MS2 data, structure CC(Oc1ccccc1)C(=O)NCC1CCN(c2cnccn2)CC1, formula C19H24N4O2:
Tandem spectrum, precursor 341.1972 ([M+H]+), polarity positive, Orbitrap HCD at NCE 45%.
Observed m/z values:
# Minor, <5%
95.049, 148.087, 193.145, 248.163
# Moderate, 5-30%
84.080, 93.069, 96.080, 108.055, 122.071, 124.112, 162.102, 174.102, 175.110, 341.198
# Major, >30%
121.064, 176.118
